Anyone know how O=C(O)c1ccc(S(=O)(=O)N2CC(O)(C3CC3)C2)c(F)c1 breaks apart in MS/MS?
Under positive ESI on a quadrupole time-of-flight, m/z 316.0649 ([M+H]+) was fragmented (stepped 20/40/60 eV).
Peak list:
202.9816 100 C7H4FO4S+
94.0659 73
83.0299 67
186.9869 61 C7H4FO3S+
298.0552 40 C13H13FNO4S+
139.0199 31 C7H4FO2+
232.0079 26 C8H7FNO4S+
80.0499 23 C5H6N+
316.0660 18 C13H15FNO5S+
155.0143 10
127.0196 9
158.9910 8 C6H4FO2S+
257.0283 7
112.0761 6 C6H10NO+
77.0387 6 C6H5+
99.0246 5
167.0264 5
204.9974 5 C7H6FO4S+
